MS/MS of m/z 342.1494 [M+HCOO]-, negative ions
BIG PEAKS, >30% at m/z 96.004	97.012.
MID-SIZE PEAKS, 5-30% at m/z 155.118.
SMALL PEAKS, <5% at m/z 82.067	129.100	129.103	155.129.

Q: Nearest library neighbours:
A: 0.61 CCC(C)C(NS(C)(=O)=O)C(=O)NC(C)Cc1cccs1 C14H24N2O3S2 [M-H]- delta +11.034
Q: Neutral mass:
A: 297.1511
Q: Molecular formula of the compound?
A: C14H23N3O2S
Q: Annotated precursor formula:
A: C15H24N3O4S-
Q: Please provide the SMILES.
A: NC(=O)NC(C(=O)NC(C)Cc1cccs1)C(C)CC
Q: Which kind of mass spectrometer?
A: Bruker timsTOF Pro 2
Q: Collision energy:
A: 60 eV
Q: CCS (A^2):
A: 179.4
